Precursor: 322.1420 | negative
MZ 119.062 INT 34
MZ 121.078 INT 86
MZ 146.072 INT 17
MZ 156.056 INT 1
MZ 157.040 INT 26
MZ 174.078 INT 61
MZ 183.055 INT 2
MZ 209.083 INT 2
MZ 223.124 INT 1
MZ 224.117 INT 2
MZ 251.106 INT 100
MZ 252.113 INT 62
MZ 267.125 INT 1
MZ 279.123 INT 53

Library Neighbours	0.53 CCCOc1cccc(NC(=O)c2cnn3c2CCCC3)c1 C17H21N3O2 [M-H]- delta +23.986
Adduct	[M-H]-
Neutral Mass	323.1495
Candidate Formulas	C16H17N7O (-0.6 ppm), C10H22ClF4N5 (-2.2 ppm), C12H25N3O5S (-6.9 ppm), C10H19F2N7O3 (-7.6 ppm); 35 CHNOPSFCl formulas within 10 ppm
Formula	C16H17N7O
Smiles	O=C(Nc1ccc(Cc2nnn[nH]2)cc1)c1[nH]nc2c1CCCC2
Instrument	Bruker timsTOF Pro 2
Collision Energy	40 eV
Ccs	191.8
